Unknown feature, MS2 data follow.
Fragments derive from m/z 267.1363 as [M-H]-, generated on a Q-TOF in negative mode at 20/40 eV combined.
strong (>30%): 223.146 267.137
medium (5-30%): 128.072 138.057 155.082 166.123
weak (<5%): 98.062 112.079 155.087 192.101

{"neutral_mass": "268.1423", "precursor_ion": "C13H19N2O4-", "fragments": "223.146 C12H19N2O2-; 166.123 C10H16NO-; 128.072 C6H10NO2-", "neutral_losses": "CO2 (carbon dioxide) to 223.146", "formula": "C13H20N2O4", "rdbe": "5", "groups": "carboxylic acid; amide; lactam; piperidine", "smiles": "C1(C(=O)O)CCCN(C(=O)C2CCN(C)C(=O)C2)C1"}
